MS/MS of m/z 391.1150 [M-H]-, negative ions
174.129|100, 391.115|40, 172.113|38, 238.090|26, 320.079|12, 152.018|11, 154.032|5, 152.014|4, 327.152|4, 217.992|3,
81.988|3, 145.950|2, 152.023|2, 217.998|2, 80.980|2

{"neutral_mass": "392.1228", "formula": "C19H24N2O3S2", "groups": "amide, aniline nitrogen, sulfonamide, benzene ring, thiophene", "smiles": "CC(=O)NCc1ccc(S(=O)(=O)N2CCc3cc(C(C)(C)C)ccc32)s1", "instrument": "Bruker timsTOF Pro 2", "collision_energy": "20/40/60 eV combined", "ccs": "187.8"}
